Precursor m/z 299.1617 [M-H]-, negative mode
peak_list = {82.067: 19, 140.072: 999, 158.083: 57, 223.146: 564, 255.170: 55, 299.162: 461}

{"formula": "C14H24N2O5", "precursor_ion": "C14H23N2O5-", "fragments": "255.170 C13H23N2O3-; 223.146 C12H19N2O2-; 158.083 C7H12NO3-; 140.072 C7H10NO2-", "smiles": "C1CN(C(=O)CNC(=O)C(C)(C)C)C(COC)(C(=O)O)C1", "instrument": "Bruker timsTOF Pro 2", "collision_energy": "20 eV", "ccs": "171.4"}
